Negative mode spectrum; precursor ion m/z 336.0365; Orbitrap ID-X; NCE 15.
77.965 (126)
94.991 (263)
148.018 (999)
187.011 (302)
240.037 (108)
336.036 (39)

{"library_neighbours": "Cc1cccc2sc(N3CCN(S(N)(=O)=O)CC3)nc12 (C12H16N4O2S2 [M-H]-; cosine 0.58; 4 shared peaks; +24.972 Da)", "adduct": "[M-H]-", "neutral_mass": "337.0449", "formula": "C8H15N7O2S3", "fragments": "187.011 C5H7N4S2-; 148.018 C3H6N3O2S-; 77.965 NO2S-", "smiles": "NC(N)=Nc1nc(CSCCC(N)=NS(N)(=O)=O)cs1", "name": "famotidine"}
